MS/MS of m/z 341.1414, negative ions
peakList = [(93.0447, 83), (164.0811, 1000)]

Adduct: [M-H]-
Neutral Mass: 342.1492
Candidate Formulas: C18H19FN4O2 (-1.5 ppm), C13H22F4N4S (-4.3 ppm), C16H18F4N4 (+5.6 ppm); 54 CHNOPSFCl formulas within 10 ppm
Formula: C18H19FN4O2
Rdbe: 11
Groups: amide, urea, benzene ring, pyridine, aryl fluoride
Smiles: CN(C)C(=O)c1cc(NC(=O)NC2(c3ccccc3F)CC2)ccn1
Instrument: Bruker timsTOF Pro 2
Collision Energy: stepped 20/40/60 eV
Ccs: 199.8
